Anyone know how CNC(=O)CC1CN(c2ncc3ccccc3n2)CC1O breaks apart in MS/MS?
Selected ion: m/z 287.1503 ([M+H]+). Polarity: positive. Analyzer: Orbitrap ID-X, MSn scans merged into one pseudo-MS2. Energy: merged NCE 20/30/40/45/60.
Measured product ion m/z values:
| m/z | INTENSITY % | Ion |
| ----- | ----- | ----- |
| 68.049 | 17 | C4H6N+ |
| 82.065 | 6 | C5H8N+ |
| 96.081 | 4 | C6H10N+ |
| 98.060 | 7 | C5H8NO+ |
| 120.044 | 4 | C7H6NO+ |
| 124.076 | 15 | C7H10NO+ |
| 129.045 | 21 | C8H5N2+ |
| 130.040 | 7 |  |
| 146.071 | 6 | C8H8N3+ |
| 147.055 | 6 |  |
| 158.071 | 5 | C9H8N3+ |
| 169.076 | 8 | C11H9N2+ |
| 184.087 | 10 | C11H10N3+ |
| 196.087 | 87 | C12H10N3+ |
| 208.087 | 3 | C13H10N3+ |
| 210.103 | 21 | C13H12N3+ |
| 212.082 | 18 | C12H10N3O+ |
| 238.098 | 7 | C14H12N3O+ |
| 256.108 | 8 | C14H14N3O2+ |
| 287.150 | 100 | C15H19N4O2+ |
